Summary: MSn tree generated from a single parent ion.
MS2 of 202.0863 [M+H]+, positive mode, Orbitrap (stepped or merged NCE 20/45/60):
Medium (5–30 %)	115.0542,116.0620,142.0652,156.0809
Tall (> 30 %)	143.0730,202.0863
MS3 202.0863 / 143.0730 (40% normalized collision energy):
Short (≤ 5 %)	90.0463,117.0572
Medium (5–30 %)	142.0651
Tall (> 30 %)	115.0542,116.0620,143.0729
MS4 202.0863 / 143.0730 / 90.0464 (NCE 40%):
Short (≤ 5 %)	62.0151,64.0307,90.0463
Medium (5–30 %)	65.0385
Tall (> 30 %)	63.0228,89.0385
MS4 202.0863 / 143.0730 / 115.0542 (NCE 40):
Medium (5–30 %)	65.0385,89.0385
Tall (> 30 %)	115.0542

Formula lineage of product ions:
C12H12NO2+, minus C2H3O2 gives C10H9N+, minus C3H3N gives C7H6+
C12H12NO2+, minus C2H3O2 gives C10H9N+, minus CH2N gives C9H7+
What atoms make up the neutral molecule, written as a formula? C12H11NO2
What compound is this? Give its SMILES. O=C(O)CCc1cncc2ccccc12
